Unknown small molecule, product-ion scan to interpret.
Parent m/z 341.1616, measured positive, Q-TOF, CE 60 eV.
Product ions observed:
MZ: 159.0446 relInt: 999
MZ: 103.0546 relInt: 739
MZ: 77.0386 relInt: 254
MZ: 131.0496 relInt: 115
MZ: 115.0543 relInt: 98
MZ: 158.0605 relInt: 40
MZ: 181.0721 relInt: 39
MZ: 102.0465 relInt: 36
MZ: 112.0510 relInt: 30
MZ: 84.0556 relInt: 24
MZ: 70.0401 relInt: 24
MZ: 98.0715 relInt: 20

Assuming [M+H]+, subtracting the adduct gives 341.1616 - 1.0073 = 340.1543 Da for the neutral.
Tolerance 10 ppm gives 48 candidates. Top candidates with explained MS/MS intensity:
C11H20N10OS +0.3 ppm, 100%
C15H21FN4O4 -1.1 ppm, 100%
C18H20N4O3 +2.3 ppm, 100%
C16H25N2O4P -2.6 ppm, 100%
Fragment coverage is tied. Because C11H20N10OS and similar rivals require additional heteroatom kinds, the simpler C18H20N4O3 is chosen (+2.3 ppm; RDBE 11).
Observed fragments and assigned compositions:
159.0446 C10H7O2+, loss of C8H14N4O
131.0496 C9H7O+, loss of C9H14N4O2
115.0543 C9H7+, loss of C9H14N4O3
103.0546 C8H7+, loss of C10H14N4O3
77.0386 C6H5+, loss of C12H16N4O3; phenyl
The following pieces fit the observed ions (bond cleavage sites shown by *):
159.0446 *C(=O)c1oc2ccccc2c1C
131.0496 *c1oc2ccccc2c1C
Match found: C18H20N4O3 / CCn1cnnc1C1CN(C(=O)c2oc3ccccc3c2C)CCO1
